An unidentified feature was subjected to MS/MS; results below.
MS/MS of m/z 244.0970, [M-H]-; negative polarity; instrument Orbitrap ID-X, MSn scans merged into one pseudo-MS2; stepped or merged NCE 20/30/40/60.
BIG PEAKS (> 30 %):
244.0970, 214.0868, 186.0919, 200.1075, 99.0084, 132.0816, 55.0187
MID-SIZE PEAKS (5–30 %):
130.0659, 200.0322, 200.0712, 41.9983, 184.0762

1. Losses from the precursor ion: CH2O (formaldehyde) to 214.0868; CO2 (carbon dioxide) to 200.1075
2. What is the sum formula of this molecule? C14H15NO3
3. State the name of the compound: 1-(2,3-dihydro-1H-inden-5-yl)-5-oxopyrrolidine-3-carboxylic acid
4. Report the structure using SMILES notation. O=C(O)C1CC(=O)N(c2ccc3c(c2)CCC3)C1
